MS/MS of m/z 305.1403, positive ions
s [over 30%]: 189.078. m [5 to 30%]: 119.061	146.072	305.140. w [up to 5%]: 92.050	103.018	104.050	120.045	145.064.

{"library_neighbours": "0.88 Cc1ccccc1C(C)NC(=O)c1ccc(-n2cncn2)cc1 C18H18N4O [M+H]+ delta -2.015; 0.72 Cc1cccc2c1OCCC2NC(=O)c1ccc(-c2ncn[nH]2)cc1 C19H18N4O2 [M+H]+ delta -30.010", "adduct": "[M+H]+", "formula": "C18H16N4O", "groups": "amide; benzene ring", "smiles": "O=C(NC1CCc2ccccc21)c1ccc(-n2cncn2)cc1", "name": "N-(2,3-dihydro-1H-inden-1-yl)-4-(1H-1,2,4-triazol-1-yl)benzamide", "instrument": "Bruker timsTOF Pro 2", "collision_energy": "40 eV", "ccs": "189.2"}
